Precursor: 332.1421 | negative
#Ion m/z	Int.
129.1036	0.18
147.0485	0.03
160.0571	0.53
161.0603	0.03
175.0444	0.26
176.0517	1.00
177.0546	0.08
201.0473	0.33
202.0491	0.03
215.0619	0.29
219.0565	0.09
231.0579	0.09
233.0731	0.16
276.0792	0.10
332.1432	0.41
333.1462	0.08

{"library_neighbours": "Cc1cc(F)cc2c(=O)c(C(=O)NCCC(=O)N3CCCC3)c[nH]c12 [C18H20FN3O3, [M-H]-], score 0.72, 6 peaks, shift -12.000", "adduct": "[M-H]-", "candidate_formulas": "C10H20FN9OS (-0.5 ppm), C17H20FN3O3 (+1.5 ppm), C11H22F3N3O5 (-5.3 ppm); 46 CHNOPSFCl formulas within 10 ppm", "formula": "C17H20FN3O3", "precursor_ion": "C17H19FN3O3-", "fragments": "276.0792 C13H11FN3O3-, 233.0731 C12H10FN2O2-, 231.0579 C12H8FN2O2-, 201.0473 C11H6FN2O-, 176.0517 C10H7FNO-, 175.0444 C10H6FNO-, 160.0571 C10H7FN-, 129.1036 C6H13N2O-", "neutral_losses": "C4H8 (butene) to 276.0792", "smiles": "Cc1cc(F)cc2c(=O)c(C(=O)NCC(=O)NC(C)(C)C)c[nH]c12", "name": "N-tert-butyl-2-[(6-fluoro-8-methyl-4-oxo-1,4-dihydroquinolin-3-yl)formamido]acetamide", "instrument": "Bruker timsTOF Pro 2", "collision_energy": "40 eV", "ccs": "181.2"}
